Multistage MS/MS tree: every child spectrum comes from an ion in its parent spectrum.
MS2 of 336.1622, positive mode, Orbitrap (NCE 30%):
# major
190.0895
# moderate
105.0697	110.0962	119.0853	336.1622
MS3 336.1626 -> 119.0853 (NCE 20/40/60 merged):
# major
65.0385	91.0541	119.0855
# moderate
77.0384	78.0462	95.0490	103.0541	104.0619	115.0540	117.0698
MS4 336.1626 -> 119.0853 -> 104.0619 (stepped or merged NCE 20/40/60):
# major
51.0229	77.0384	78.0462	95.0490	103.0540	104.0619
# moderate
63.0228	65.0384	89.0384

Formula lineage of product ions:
C18H26NO3S+ -(C9H15NO3S)-> C9H11+ -(CH3)-> C8H8+
- Which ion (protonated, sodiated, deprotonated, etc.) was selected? [M+H]+
- Neutral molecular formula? C18H25NO3S
- Assigned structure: Cc1ccccc1CCC(=O)N1C2CCC1CC(S(C)(=O)=O)C2
